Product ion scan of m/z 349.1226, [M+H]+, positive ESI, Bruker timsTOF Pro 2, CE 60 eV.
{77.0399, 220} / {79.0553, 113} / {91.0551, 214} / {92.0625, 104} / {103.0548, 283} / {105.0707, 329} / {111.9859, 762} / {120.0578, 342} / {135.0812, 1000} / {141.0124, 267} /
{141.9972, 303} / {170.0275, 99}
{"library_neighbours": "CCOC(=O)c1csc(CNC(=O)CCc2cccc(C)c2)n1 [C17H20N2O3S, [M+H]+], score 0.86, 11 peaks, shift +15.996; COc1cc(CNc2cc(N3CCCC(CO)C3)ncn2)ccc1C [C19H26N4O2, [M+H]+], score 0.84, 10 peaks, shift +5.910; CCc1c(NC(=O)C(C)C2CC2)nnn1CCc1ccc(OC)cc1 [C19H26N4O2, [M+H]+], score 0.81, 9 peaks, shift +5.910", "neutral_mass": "348.1144", "formula": "C17H20N2O4S", "fragments": "141.9972 C5H4NO2S+; 141.0124 C5H5N2OS+; 135.0812 C9H11O+; 120.0578 C8H8O+; 111.9859 C4H2NOS+; 105.0707 C8H9+; 103.0548 C8H7+; 77.0399 C6H5+", "diagnostic_ions": "91.0551 = benzyl/tropylium, 77.0399 = phenyl", "smiles": "CCOC(=O)c1csc(CNC(=O)Cc2ccc(C)c(OC)c2)n1"}
